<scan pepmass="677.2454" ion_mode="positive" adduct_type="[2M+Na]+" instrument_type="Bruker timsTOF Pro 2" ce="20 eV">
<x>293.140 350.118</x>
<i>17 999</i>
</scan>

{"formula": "C16H19F2NO4", "precursor_ion": "C32H38F4N2NaO8+"}
